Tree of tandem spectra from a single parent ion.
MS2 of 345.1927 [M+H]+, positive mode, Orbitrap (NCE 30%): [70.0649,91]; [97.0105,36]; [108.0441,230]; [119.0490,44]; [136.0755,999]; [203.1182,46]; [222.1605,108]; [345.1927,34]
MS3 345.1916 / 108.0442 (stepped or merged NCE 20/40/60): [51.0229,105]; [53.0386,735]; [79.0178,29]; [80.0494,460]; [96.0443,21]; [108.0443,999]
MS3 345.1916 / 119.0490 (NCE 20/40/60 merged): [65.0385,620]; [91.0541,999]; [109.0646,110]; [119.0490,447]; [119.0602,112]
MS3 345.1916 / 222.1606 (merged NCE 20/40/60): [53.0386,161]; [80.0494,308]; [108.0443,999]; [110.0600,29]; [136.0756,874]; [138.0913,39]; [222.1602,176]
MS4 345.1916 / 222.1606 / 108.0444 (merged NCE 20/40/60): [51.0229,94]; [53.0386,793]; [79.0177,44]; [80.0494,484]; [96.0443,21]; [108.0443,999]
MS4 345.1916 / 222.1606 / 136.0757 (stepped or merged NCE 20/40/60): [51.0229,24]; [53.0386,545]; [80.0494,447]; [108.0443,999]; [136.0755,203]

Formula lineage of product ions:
C18H25N4O3+, minus C12H19N3O2 gives C6H6NO+
C18H25N4O3+, minus C10H18N4O2 gives C8H7O+
C18H25N4O3+, minus C6H5NO2 gives C12H20N3O+, minus C6H14N2 gives C6H6NO+
C18H25N4O3+, minus C6H5NO2 gives C12H20N3O+, minus C4H10N2 gives C8H10NO+
Q: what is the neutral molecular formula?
C18H24N4O3
Any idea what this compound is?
3-{1-[(6-ETHOXYPYRIDIN-3-YL)METHYL]PYRROLIDIN-3-YL}-1-[(FURAN-2-YL)METHYL]UREA
Output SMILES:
C(C)Oc1ccc(CN2CCC(NC(=O)NCc3ccco3)C2)cn1
